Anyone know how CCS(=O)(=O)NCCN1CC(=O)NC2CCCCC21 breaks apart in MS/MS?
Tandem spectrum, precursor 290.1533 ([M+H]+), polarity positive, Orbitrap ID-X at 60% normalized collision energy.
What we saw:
peak_mz        intensity %    Ion
167.1180       3.9            C9H15N2O+
153.1386       14.0           C9H17N2+
139.1229       9.7            C8H15N2+
137.1073       6.7            C8H13N2+
136.0426       13.6           C4H10NO2S+
124.1120       5.3            C8H14N+
122.0964       14.0           C8H12N+
112.1120       45.4           C7H14N+
110.0963       36.5           C7H12N+
98.0963        100.0          C6H12N+
96.0807        7.2            C6H10N+
95.0603        8.7            C5H7N2+
81.0697        70.7           C6H9+
79.0541        16.3           C6H7+
72.0680        4.0            C3H8N2+
72.0443        4.6            C3H6NO+
70.0650        10.4           C4H8N+
69.0446        4.5            C3H5N2+
56.0494        32.0           C3H6N+
44.0495        33.1           C2H6N+
